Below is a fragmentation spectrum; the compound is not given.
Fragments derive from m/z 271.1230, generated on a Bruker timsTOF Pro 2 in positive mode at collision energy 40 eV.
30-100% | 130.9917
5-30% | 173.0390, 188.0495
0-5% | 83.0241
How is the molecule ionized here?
[M+H]+
Neutral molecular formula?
C11H18N4O2S
Record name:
N-(2-cyanoethyl)-N-ethyl-1-(propan-2-yl)-1H-pyrazole-4-sulfonamide
Connectivity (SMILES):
CCN(CCC#N)S(=O)(=O)c1cnn(C(C)C)c1
